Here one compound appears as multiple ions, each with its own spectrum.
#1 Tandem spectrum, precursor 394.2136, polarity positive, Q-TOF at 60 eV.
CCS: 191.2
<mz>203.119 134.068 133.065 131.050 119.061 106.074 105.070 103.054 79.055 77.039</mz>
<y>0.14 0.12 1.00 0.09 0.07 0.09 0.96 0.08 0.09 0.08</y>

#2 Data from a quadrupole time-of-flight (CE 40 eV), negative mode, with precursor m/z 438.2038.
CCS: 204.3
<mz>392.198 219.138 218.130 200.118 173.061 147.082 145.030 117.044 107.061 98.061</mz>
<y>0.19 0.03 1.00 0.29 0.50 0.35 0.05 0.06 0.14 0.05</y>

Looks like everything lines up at 393.2063 from 394.2136 as [M+H]+; 393.2056 from 438.2038 as [M+HCOO]- neutral.
FORMULA: C23H27N3O3
FRAGMENTS: from the [M+HCOO]- precursor, 392.198 C23H26N3O3-; 218.130 C12H16N3O-; 200.118 C12H14N3-; 173.061 C11H9O2-; 147.082 C10H11O-
SMILES: NC(=O)C1CCN(c2ccccc2NC(=O)CC2CCOc3ccccc32)CC1
